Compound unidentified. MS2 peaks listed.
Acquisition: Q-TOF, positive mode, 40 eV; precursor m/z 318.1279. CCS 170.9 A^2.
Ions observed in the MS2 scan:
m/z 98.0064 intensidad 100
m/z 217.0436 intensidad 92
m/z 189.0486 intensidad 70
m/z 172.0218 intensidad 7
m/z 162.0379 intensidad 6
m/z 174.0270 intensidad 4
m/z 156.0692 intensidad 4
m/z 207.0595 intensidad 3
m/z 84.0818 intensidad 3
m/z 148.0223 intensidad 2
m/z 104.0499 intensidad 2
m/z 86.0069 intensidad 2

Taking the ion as [M+H]+, the neutral mass is 318.1279 - 1.0073 = 317.1206 Da.
Only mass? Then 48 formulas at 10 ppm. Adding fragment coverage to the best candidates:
C16H19N3O2S +2.6 ppm, 97%
C11H20ClN7S +5.3 ppm, 71%
C9H16FN9OS +7.5 ppm, 99%
Parsimony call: C16H19N3O2S (+2.6 ppm, RDBE 9) beats C9H16FN9OS, which covers the fragments equally but needs more heteroatom kinds.
Peak-by-peak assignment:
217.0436 C11H9N2OS+, loss of C5H11NO
189.0486 C10H9N2S+, loss of C6H11NO2
172.0218 C10H6NS+, loss of C6H14N2O2
156.0692 C10H8N2+, loss of C6H12NO2S
98.0064 C4H4NS+, loss of C12H16N2O2
Observed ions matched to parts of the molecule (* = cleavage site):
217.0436 *C(=O)c1cccc(NCc2cnsc2)c1
189.0486 *c1cccc(NCc2cnsc2)c1
98.0064 *Cc1cnsc1
Result: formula C16H19N3O2S, SMILES O=C(c1cccc(NCc2cnsc2)c1)N1CCCC(O)C1
